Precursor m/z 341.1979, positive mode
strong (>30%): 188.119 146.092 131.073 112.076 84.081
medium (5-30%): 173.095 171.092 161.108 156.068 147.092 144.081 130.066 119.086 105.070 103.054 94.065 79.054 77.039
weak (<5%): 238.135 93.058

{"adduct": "[M+H]+", "formula": "C19H24N4O2", "smiles": "CC(=O)N1CCC(C(=O)Nc2cc(-c3cc(C)cc(C)c3)n[nH]2)CC1", "instrument": "Bruker timsTOF Pro 2", "collision_energy": "60 eV", "ccs": "188.8"}
